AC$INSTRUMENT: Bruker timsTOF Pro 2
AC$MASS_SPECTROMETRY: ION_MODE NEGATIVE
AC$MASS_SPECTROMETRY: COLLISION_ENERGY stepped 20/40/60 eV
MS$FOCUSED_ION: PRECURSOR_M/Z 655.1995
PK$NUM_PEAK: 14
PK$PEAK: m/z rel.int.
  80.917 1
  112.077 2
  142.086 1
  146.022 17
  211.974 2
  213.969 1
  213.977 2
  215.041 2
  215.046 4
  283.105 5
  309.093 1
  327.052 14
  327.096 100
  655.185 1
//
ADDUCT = [2M-H]-
NEUTRAL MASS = 328.1035
FORMULA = C15H15F3N2O3
GROUPS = carboxylic acid, amide, pyridine, trifluoromethyl
SMILES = O=C(NC1CC2CC(C(=O)O)CC21)c1cc(C(F)(F)F)ccn1
